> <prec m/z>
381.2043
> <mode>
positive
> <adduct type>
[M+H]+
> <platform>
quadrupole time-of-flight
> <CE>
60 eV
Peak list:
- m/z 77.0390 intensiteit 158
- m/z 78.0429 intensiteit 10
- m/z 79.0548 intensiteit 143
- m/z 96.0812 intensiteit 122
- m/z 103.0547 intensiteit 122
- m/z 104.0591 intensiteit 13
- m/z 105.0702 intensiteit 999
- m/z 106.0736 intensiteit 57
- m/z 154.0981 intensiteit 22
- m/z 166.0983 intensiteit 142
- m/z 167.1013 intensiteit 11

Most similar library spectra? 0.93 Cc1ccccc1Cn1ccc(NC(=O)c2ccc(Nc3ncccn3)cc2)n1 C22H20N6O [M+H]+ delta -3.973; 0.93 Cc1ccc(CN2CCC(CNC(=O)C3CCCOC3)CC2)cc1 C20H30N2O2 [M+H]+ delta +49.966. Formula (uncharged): C20H24N6O2. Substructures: amide, benzene ring, pyrazole. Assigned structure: Cc1cccc(Cn2nccc2NC(=O)Cn2nc3n(c2=O)CCCCC3)c1.
